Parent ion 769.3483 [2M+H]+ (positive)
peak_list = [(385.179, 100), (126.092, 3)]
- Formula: C19H21FN6O2
- Assigned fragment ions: 385.179 C19H22FN6O2+, 126.092 C7H12NO+
- How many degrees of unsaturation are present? 12
- Any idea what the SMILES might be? c1ccc(F)c(C#N)c1-n1ccc(NC(=O)N(C)C2CCN3CCOC2C3)n1
- Which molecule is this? 3-[1-(2-cyano-3-fluorophenyl)-1H-pyrazol-3-yl]-1-methyl-1-{4-oxa-1-azabicyclo[3.3.1]nonan-6-yl}urea
- Which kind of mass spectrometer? Bruker timsTOF Pro 2
- Which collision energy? 20 eV
- CCS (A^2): 276.2
